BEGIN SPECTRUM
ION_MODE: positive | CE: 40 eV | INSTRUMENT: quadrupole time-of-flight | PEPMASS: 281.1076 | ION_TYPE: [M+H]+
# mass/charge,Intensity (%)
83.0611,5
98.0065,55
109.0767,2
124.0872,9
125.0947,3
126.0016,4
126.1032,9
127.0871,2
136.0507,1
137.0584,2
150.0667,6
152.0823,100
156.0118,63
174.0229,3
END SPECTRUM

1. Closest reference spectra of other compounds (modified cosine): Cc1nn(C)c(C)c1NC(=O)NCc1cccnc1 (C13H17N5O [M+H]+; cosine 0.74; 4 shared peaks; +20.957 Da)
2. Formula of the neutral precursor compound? C12H16N4O2S
3. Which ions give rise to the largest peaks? 156.0118 C6H6NO2S+, 152.0823 C7H10N3O+, 98.0065 C4H4NS+
4. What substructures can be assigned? amide; methoxy; pyrazole; thiazole
5. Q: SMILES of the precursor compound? COCc1nc(C(=O)Nc2c(C)c(C)nn2C)cs1
